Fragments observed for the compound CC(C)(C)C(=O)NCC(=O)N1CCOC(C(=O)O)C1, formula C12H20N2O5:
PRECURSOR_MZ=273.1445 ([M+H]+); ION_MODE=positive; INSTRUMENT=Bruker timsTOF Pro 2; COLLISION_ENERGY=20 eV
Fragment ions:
strong (>30%): 132.0663 142.0869
medium (5-30%): 114.0919 86.0608
weak (<5%): 273.1437 255.1340 85.0650
CCS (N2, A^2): 159.1
